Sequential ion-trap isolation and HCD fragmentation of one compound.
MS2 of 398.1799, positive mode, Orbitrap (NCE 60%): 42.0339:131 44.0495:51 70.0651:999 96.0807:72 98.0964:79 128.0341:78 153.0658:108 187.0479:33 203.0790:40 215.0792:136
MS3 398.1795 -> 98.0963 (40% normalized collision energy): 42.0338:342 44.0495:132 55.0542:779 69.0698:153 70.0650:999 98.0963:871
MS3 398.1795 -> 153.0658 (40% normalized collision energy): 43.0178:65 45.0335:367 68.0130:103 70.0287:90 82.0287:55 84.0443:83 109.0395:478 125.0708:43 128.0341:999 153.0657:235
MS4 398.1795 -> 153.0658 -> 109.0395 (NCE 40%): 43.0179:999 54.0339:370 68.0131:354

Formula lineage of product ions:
C18H23F3N5O2+ -(C12H11F3N4O2)-> C6H12N+
C18H23F3N5O2+ -(C11H14F3N3)-> C7H9N2O2+ -(C2H4O)-> C5H5N2O+
- What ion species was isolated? [M+H]+
- Deduce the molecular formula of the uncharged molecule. C18H22F3N5O2
- Top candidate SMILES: N1(C(=O)c2ncc(C)o2)CCn2c(C(F)(F)F)nc(C3CCN(C)CC3)c2C1
